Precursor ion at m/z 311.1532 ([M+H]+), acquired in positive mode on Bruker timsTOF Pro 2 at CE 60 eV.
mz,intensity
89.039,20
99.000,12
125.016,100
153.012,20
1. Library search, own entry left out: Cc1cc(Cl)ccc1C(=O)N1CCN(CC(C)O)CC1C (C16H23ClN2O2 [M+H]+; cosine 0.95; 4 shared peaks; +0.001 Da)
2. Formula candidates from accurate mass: C14H22N4O2S (-1.4 ppm), C16H23ClN2O2 (+3.6 ppm), C14H27FO2S2 (+7.3 ppm), C11H21ClF2N6 (-8.1 ppm), C9H20ClFN8O (+8.6 ppm); 30 CHNOPSFCl formulas within 10 ppm
3. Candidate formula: C16H23ClN2O2
4. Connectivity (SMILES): c1c(Cl)cc(C)cc1C(=O)N1CCN(CC(C)O)CC1C
5. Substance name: 1-[4-(3-chloro-5-methylbenzoyl)-3-methylpiperazin-1-yl]propan-2-ol
